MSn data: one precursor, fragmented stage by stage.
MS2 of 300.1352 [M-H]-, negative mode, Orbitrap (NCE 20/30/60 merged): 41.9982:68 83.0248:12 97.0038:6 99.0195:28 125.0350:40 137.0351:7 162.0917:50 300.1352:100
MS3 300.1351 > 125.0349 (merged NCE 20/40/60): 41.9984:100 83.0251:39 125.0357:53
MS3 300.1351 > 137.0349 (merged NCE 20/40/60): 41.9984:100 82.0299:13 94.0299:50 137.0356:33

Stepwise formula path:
C16H18N3O3- -(C11H13NO)-> C5H5N2O2-
C16H18N3O3- -(C10H13NO)-> C6H5N2O2-
{"formula": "C16H19N3O3", "smiles": "CCCc1ccc(C(=O)N2CC(N3C(=O)CNC3=O)C2)cc1"}
